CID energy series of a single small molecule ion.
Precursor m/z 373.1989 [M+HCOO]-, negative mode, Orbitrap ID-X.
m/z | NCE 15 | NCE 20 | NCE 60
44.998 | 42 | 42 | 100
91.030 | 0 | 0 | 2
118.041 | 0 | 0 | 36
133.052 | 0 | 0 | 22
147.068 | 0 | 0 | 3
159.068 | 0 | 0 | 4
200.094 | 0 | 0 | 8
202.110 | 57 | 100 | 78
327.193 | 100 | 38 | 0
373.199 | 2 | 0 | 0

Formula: C17H24N6O
Smiles: CC1CCCC1NC(=O)N1CCC(Nc2ccc3nccn3n2)C1
